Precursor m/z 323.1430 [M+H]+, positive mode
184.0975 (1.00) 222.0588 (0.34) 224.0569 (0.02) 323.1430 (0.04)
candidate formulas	C14H16F2N6O (+1.1 ppm), C16H22N2O3S (+1.9 ppm), C17H23O4P (+7.2 ppm), C13H26N2O3S2 (-8.6 ppm); 44 CHNOPSFCl formulas within 10 ppm
formula	C16H22N2O3S
precursor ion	C16H23N2O3S+
smiles	O=C(CCC(=O)N1CCC(CO)C1)N1CCc2sccc2C1
instrument	Bruker timsTOF Pro 2
collision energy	20 eV
ccs	180.9
